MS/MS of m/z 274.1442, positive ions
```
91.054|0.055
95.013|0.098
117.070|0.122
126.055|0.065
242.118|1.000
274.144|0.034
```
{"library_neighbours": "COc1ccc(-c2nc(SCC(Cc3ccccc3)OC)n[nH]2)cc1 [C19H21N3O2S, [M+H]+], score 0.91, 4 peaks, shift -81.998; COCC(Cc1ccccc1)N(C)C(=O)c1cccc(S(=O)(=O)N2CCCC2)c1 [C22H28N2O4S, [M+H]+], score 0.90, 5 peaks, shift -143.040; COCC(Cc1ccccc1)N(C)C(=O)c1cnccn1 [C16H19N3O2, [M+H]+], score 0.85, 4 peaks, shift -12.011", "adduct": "[M+H]+", "formula": "C16H19NO3", "diagnostic_ions": "91.054 = benzyl/tropylium", "smiles": "COCC(Cc1ccccc1)N(C)C(=O)c1ccoc1", "instrument": "Bruker timsTOF Pro 2", "collision_energy": "20 eV", "ccs": "158.1"}
